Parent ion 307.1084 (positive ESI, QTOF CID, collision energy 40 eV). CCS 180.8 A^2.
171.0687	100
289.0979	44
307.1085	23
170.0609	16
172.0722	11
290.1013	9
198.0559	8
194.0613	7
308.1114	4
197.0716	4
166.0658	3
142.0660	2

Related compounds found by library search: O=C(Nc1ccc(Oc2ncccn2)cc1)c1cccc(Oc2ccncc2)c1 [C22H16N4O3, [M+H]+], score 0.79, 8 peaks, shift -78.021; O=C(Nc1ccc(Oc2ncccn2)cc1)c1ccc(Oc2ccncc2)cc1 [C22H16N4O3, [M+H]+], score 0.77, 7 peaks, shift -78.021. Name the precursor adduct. [M+H]+. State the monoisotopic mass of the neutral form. 306.1004. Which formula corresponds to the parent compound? C18H14N2O3. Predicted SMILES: O=C(Nc1ccccc1O)c1cccc(Oc2ccncc2)c1.
